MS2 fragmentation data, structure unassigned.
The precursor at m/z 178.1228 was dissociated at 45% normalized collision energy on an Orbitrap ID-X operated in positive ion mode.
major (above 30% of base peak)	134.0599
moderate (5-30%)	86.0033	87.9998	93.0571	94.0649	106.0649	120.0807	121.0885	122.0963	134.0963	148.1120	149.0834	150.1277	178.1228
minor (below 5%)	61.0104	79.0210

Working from [M+H]+: M = 178.1228 - 1.0073 = 177.1155 Da.
The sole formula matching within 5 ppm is C11H15NO, at +0.9 ppm with RDBE 5.
Product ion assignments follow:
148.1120 C10H14N+, loss of formaldehyde (CH2O)
134.0963 C9H12N+, loss of C2H4O
134.0599 C8H8NO+, loss of C3H8
122.0963 C8H12N+, loss of C3H4O
120.0807 C8H10N+, loss of C3H6O
106.0649 C7H8N+, loss of C4H8O
94.0649 C6H8N+, loss of C5H8O
Compound: 4-(Diethylamino)benzaldehyde. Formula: C11H15NO. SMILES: CCN(CC)c1ccc(C=O)cc1.
Structural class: Benzoyl derivatives
